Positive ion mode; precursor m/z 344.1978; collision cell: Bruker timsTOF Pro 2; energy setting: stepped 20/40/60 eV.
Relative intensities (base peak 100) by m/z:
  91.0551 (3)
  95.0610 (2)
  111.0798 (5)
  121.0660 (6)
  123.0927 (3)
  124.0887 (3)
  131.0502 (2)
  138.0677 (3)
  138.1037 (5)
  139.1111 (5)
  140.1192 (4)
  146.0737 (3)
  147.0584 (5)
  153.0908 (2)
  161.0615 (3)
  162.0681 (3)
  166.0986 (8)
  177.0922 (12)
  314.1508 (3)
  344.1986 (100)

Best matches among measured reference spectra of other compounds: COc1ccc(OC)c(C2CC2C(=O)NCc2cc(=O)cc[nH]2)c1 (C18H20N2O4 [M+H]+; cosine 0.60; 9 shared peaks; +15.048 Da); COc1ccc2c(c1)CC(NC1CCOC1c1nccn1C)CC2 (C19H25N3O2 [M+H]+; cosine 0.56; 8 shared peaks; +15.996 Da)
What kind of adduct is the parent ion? [M+H]+
Molecular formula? C19H25N3O3
Top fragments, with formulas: 177.0922 C11H13O2+; 166.0986 C8H12N3O+; 139.1111 C9H15O+; 138.1037 C7H12N3+; 121.0660 C8H9O+
Which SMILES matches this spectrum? Cc1nn(CC)c(C)c1NC(=O)C1CC1c1cc(OC)ccc1OC
